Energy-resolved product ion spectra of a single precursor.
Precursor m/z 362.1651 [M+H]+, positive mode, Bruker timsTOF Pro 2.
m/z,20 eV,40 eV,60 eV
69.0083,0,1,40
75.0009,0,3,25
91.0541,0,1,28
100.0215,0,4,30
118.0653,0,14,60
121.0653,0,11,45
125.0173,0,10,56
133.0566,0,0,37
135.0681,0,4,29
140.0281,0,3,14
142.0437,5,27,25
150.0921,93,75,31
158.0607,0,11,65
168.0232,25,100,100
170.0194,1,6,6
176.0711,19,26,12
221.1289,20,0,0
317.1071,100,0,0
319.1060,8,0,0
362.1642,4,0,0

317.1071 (C15H17N4O2S+) is most intense at low collision energy but is overtaken by 168.0232 (C6H6N3OS+) at high collision energy.
Formula	C17H23N5O2S
Name	3-(5-cyclopropyl-1,3,4-thiadiazol-2-yl)-1-[2-(dimethylamino)-2-(4-methoxyphenyl)ethyl]urea
Smiles	c1(OC)ccc(C(CNC(=O)Nc2nnc(C3CC3)s2)N(C)C)cc1
